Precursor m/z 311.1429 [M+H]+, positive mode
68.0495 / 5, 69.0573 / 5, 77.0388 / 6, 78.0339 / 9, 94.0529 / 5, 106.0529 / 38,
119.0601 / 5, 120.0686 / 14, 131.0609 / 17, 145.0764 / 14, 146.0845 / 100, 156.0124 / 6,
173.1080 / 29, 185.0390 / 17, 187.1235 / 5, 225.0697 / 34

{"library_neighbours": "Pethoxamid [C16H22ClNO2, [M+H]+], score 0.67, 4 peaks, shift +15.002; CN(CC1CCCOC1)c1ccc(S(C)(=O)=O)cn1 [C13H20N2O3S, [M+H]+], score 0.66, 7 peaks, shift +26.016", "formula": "C15H22N2O3S", "fragments": "225.0697 C10H13N2O2S+, 173.1080 C11H13N2+, 146.0845 C9H10N2+, 131.0609 C8H7N2+, 106.0529 C6H6N2+", "rdbe": "6", "groups": "sulfone; pyridine; pyrrolidine", "smiles": "CS(=O)(=O)c1ccc(N2CCCC2C2CCCOC2)nc1", "name": "5-methanesulfonyl-2-[2-(oxan-3-yl)pyrrolidin-1-yl]pyridine", "instrument": "Bruker timsTOF Pro 2", "collision_energy": "60 eV", "ccs": "173.2"}
